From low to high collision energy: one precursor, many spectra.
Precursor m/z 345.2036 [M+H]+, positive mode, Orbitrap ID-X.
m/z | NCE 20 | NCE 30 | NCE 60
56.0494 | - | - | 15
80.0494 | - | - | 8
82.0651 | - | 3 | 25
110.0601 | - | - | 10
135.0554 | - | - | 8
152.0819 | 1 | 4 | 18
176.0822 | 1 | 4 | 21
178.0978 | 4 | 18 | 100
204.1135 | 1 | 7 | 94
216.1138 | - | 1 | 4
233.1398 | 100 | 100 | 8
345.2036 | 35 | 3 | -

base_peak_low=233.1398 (C12H17N4O+); base_peak_high=178.0978 (C9H12N3O+)
FORMULA: C17H24N6O2
SMILES: CC(C)c1noc(CN2CCN(c3nc(C4CC4)cc(=O)[nH]3)CC2)n1
NAME: 6-cyclopropyl-2-(4-{[3-(propan-2-yl)-1,2,4-oxadiazol-5-yl]methyl}piperazin-1-yl)-3,4-dihydropyrimidin-4-one
